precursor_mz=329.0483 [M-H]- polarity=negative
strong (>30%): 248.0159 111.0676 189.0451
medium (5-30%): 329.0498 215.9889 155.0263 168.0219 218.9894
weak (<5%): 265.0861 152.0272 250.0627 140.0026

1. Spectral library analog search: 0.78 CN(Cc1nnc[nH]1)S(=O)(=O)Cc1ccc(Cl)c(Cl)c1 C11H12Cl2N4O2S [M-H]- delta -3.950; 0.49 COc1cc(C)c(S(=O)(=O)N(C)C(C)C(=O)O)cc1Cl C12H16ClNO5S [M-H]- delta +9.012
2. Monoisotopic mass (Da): 330.0553
3. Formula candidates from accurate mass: C11H12F5N2O2P (-0.2 ppm), C12H15ClN4O3S (+0.7 ppm), C10H17ClFN2O5P (+2.5 ppm), C14H16Cl2N2O3 (+5.4 ppm); 98 CHNOPSFCl formulas within 10 ppm
4. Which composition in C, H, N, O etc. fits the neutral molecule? C12H15ClN4O3S
5. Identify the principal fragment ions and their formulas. 248.0159 C9H11ClNO3S-, 218.9894 C8H8ClO3S-, 215.9889 C8H7ClNO2S-, 189.0451 C5H9N4O2S-, 155.0263 C8H8ClO-, 111.0676 C4H7N4-
6. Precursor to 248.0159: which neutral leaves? C3H3N3
7. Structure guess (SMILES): COc1ccc(Cl)cc1CS(=O)(=O)N(C)Cc1nnc[nH]1
8. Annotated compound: 1-(5-chloro-2-methoxyphenyl)-N-methyl-N-[(4H-1,2,4-triazol-3-yl)methyl]methanesulfonamide
9. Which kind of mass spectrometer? Bruker timsTOF Pro 2
10. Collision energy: 20 eV
11. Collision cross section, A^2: 168.0
